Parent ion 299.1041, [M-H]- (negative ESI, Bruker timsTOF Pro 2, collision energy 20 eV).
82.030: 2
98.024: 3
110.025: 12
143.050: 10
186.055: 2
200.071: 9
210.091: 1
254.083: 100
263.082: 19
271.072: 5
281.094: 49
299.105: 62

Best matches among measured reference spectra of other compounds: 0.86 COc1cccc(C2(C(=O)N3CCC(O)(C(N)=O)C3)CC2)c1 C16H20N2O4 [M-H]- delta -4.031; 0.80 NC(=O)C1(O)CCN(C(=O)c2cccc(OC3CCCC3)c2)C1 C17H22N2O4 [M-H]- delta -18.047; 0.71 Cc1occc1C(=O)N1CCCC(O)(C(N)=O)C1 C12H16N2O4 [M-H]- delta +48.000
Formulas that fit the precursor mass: C16H16N2O4 (+1.2 ppm), C14H18F2N2OS (+2.0 ppm), C8H21ClN6O2S (-7.2 ppm); 42 CHNOPSFCl formulas within 10 ppm
Which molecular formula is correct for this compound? C16H16N2O4
Translate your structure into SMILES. NC(=O)C1(O)CCN(C(=O)c2ccc(-c3ccccc3)o2)C1
